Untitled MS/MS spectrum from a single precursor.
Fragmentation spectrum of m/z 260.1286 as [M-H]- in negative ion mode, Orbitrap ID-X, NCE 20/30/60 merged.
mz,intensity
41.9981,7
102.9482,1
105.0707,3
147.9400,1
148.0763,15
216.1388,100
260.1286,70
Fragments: 216.1388 C14H18NO-; 148.0763 C9H10NO-; 41.9981 CNO-
Neutral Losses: CO2 (carbon dioxide) to 216.1388
Formula: C15H19NO3
Rdbe: 7
Smiles: Cc1cc(C)cc(C(=O)N2CCCC(C(=O)O)C2)c1
